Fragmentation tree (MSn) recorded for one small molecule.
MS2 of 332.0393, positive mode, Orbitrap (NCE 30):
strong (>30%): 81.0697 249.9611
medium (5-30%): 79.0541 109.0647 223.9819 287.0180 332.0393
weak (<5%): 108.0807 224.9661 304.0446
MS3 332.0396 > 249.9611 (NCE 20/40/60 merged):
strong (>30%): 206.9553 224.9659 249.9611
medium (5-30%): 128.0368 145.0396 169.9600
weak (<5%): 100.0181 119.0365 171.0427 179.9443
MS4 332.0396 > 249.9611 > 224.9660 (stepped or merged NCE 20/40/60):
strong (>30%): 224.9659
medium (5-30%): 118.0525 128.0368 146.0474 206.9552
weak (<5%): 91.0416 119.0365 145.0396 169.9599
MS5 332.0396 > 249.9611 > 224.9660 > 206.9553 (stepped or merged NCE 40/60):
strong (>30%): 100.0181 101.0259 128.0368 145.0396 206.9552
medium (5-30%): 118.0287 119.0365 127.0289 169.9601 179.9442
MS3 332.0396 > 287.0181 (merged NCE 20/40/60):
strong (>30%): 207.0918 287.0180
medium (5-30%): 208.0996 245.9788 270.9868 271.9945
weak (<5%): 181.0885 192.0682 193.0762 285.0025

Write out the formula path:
C15H15BrN3O+ -(C6H10)-> C9H5BrN3O+
C15H15BrN3O+ -(CH3NO)-> C14H12BrN2+
ADDUCT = [M+H]+
FORMULA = C15H14BrN3O
SMILES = C=C1CC(C)(C(=O)Nc2ccc3cc(Br)cnc3n2)C1
